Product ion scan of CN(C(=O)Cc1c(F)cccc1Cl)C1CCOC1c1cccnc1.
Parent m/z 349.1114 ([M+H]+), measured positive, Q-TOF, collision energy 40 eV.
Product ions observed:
n & M/Z & Abund (%) & assignment \\
1 & 202.0438 & 3 & C9H10ClFNO+ \\
2 & 179.1185 & 9 & C10H15N2O+ \\
3 & 161.1082 & 9 &  \\
4 & 149.1092 & 6 &  \\
5 & 148.0764 & 100 &  \\
6 & 143.0068 & 14 & C7H5ClF+ \\
7 & 133.0529 & 2 &  \\
8 & 131.0499 & 11 &  \\
9 & 130.0661 & 7 &  \\
10 & 121.0651 & 4 & C8H9O+ \\
11 & 120.0815 & 4 &  \\
12 & 118.0663 & 2 &  \\
13 & 103.0547 & 2 & C8H7+ \\
14 & 80.0503 & 2 &  \\
Ion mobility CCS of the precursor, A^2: 176.9
